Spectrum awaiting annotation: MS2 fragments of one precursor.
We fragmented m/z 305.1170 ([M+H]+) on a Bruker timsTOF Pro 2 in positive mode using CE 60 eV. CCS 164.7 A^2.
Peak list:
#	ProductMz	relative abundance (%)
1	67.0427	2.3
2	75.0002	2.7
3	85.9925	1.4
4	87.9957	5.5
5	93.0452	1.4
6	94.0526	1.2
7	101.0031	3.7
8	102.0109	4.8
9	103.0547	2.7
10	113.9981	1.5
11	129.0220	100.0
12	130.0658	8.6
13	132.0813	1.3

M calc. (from [M+H]+): 305.1170 - 1.0073 = 304.1097 Da
Q: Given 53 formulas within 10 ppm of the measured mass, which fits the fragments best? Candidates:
C15H17ClN4O +2.1 ppm, 100%
C14H17N4O2P +2.7 ppm, 100%
C13H16N6OS -3.0 ppm, 100%
On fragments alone C15H17ClN4O and C14H17N4O2P are a draw. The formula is C15H17ClN4O (+2.1 ppm, RDBE 9).
Peak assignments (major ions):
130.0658 C9H8N+, loss of C6H10ClN3O
129.0220 C5H6ClN2+, loss of C10H12N2O
Each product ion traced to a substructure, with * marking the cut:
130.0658 *C1Cc2ccccc2CN1*
129.0220 *Cc1c(Cl)cnn1C
Note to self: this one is Cn1ncc(Cl)c1CN1Cc2ccccc2CC1C(N)=O, C15H17ClN4O.
